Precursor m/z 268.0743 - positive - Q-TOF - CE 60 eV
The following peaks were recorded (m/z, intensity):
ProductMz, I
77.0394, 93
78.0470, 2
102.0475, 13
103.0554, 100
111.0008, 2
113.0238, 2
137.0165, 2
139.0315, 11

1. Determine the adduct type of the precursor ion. [M+H]+
2. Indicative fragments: 77.0394 = phenyl
3. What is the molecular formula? C13H14ClNO3
4. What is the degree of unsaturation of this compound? 7
5. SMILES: O=C(O)C1CC1C(=O)NCCc1ccccc1Cl
6. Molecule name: 2-{[2-(2-chlorophenyl)ethyl]carbamoyl}cyclopropane-1-carboxylic acid
